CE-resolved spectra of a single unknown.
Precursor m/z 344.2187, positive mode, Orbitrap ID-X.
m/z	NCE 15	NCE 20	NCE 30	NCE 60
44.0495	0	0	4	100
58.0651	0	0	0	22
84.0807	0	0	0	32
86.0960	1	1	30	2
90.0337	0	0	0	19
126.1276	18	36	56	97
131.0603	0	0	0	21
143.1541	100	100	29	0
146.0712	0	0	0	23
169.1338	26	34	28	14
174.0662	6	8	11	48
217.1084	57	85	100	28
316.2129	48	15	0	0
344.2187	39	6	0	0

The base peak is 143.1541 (C8H19N2+) when the collision energy is low and 44.0495 (C2H6N+) when it is high.
Q: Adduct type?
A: [M+H]+
Q: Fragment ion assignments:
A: 174.0662 C9H8N3O+, 169.1338 C9H17N2O+, 146.0712 C8H8N3+, 143.1541 C8H19N2+, 131.0603 C8H7N2+, 126.1276 C8H16N+, 90.0337 C6H4N+, 86.0960 C5H12N+
Q: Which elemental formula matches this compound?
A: C17H25N7O
Q: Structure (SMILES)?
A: Cc1nnnn1-c1cccc(NC(=O)NCCN2CCC(C)CC2)c1
